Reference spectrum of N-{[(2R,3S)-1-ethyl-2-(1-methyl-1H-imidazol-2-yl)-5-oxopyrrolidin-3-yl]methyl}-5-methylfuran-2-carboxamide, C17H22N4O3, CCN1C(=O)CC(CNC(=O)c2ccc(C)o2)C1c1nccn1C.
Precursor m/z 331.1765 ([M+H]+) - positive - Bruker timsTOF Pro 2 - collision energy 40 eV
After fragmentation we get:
m_z = [83.061,96.045,109.029,121.076,124.076,133.076,135.092,149.071,161.071,194.129,206.129]
rel_int = [16,15,10,8,100,7,2,15,5,4,3]
ion = ["C4H7N2+","C5H6NO+","C6H5O2+","C7H9N2+","C7H10NO+","C8H9N2+","C8H11N2+","C8H9N2O+","C9H9N2O+","C10H16N3O+","C11H16N3O+"]
Collision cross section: 179.0
